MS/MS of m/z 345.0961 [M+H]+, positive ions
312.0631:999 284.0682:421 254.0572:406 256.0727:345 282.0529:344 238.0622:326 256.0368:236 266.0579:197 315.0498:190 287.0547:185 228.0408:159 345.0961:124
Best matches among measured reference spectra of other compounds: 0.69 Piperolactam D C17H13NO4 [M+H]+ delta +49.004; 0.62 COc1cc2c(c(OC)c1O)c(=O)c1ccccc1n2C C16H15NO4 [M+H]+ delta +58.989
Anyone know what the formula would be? C18H16O7
Main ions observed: 315.0498 C16H11O7+; 312.0631 C17H12O6+; 284.0682 C16H12O5+; 282.0529 C16H10O5+; 266.0579 C16H10O4+; 256.0727 C15H12O4+; 254.0572 C15H10O4+; 238.0622 C15H10O3+
Which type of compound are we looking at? Benzenoids / Anthracenes
Substructures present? ketone, phenol, methoxy, benzene ring
Which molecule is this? Obtusin
Structure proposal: COc1cc2c(c(O)c1OC)C(=O)c1c(cc(C)c(O)c1OC)C2=O
Known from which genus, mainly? Senna
Instrument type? Orbitrap ID-X
Energy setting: 45% (normalized)
